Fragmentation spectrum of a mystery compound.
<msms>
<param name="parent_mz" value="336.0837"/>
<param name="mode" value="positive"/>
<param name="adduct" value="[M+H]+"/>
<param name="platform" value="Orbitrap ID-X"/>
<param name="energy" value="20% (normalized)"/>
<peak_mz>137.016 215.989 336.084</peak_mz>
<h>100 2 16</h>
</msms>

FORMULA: C15H17N3O2S2
SMILES: Cc1cc(C)c(S(=O)(=O)NCc2cn3ccsc3n2)c(C)c1
